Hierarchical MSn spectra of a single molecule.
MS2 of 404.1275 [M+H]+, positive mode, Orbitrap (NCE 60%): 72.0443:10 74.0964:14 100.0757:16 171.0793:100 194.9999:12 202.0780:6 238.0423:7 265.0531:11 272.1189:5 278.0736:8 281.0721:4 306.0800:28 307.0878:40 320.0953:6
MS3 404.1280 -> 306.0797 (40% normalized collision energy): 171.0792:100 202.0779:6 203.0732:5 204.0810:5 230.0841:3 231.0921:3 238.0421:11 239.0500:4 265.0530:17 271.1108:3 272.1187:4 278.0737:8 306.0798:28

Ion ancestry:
C22H19ClN5O+ -(C4H6N2O)-> C18H13ClN3+
formula	C22H18ClN5O
smiles	Cc1nnc(CC2C=C(c3ccc(Cl)cc3)c3ccccc3-n3c(C)nnc32)o1
name	BET-BAY 002
